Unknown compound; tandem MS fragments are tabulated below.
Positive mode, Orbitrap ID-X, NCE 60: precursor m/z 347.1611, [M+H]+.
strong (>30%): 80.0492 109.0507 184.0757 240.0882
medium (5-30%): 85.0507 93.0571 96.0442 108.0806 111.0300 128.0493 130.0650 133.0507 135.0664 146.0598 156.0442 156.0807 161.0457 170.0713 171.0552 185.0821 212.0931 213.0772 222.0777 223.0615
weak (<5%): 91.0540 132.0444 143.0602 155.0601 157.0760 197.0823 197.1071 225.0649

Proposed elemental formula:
C19H18N6O
What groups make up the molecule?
amide, aniline nitrogen, benzene ring, pyridine
Proposed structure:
c1ncccc1C1C(C(=O)Nc2ccccc2C)=C(C)Nc2ncnn21
